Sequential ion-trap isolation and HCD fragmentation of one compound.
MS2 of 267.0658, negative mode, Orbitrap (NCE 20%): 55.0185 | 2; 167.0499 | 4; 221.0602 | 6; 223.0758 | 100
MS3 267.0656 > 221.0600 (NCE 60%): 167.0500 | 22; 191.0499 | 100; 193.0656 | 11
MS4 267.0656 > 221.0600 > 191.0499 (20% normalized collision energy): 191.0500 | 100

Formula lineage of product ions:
C16H11O4- -(CH2O2)-> C15H9O2- -(CH2O)-> C14H7O-
Which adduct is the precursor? [M-H]-. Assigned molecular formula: C16H12O4. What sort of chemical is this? Organoheterocyclic compounds > Benzofurans > Dibenzofurans. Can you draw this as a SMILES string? c12cc(C(=O)CCC(=O)O)ccc1oc1ccccc12. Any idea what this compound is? Furobufen.
